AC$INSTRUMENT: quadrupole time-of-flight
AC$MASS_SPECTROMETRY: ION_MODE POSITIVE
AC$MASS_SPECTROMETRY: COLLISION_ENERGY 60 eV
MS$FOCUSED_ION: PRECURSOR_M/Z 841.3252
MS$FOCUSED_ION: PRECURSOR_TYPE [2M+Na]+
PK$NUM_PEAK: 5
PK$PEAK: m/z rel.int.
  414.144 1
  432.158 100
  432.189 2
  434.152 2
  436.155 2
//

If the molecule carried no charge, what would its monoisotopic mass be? 409.1671
Anyone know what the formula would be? C19H27N3O5S
Unsaturation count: 8
